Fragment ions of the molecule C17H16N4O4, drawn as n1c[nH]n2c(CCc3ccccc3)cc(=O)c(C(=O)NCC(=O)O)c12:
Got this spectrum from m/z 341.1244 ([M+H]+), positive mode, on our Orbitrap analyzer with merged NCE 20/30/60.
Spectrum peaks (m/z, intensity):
> 30 %: [91.0542 [C7H7+] 284.1039]
5–30 %: [193.0486 222.1032 [C14H12N3+] 240.1137 [C14H14N3O+] 295.1197 [C16H15N4O2+] 341.1248 [C17H17N4O4+]]
≤ 5 %: [76.0392 [C2H6NO2+]]
